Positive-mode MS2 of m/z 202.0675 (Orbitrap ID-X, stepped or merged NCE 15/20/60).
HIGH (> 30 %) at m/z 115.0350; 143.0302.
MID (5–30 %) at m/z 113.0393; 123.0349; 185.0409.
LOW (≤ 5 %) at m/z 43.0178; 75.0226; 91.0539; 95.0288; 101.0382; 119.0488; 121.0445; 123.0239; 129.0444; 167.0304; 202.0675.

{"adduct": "[M+H]+", "neutral_mass": "201.0601", "neutral_losses": "H3N (ammonia) to 185.0409", "formula": "C9H9F2NO2", "rdbe": "5", "smiles": "NC(CC(=O)O)c1ccc(F)cc1F"}
